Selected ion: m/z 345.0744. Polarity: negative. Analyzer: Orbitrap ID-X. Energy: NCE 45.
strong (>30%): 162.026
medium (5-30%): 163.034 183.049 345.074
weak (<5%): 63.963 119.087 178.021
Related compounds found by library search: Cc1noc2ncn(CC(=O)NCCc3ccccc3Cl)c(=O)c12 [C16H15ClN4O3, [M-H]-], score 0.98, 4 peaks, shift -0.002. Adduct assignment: [M-H]-. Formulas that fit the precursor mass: C17H18N2O2S2 (+2.0 ppm), C11H11N10O2P (+3.7 ppm), C12H19ClN6S2 (+4.5 ppm), C11H20F2N2O4S2 (-4.6 ppm); 53 CHNOPSFCl formulas within 5 ppm. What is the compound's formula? C17H18N2O2S2. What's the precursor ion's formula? C17H17N2O2S2-. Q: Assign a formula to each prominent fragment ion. 183.049 C9H11O2S-; 163.034 C8H7N2S-; 162.026 C8H6N2S-. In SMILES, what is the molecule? Cc1cc(C)c(S(=O)(=O)Nc2nc3c(C)cccc3s2)c(C)c1.
